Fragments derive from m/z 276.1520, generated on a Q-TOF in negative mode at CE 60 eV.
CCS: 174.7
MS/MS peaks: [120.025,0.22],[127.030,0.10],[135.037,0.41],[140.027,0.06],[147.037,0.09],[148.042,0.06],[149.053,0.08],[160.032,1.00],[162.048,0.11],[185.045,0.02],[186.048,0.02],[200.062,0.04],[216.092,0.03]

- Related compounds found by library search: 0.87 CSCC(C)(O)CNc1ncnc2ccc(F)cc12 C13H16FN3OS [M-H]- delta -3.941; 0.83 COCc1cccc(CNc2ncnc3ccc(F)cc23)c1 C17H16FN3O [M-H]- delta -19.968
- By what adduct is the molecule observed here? [M-H]-
- Possible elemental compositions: C15H20FN3O (+0.9 ppm), C17H24ClN (-1.6 ppm), C14H25ClFNO (-5.8 ppm); 10 CHNOPSFCl formulas within 10 ppm
- Give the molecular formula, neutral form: C15H20FN3O
- What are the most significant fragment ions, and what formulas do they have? 162.048 C8H5FN3-, 160.032 C8H3FN3-, 127.030 C8H3N2-
- Which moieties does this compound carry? alcohol, benzene ring, pyrimidine, aryl fluoride
- Annotated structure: CC(C)C(Nc1ncnc2ccc(F)cc12)C(C)(C)O
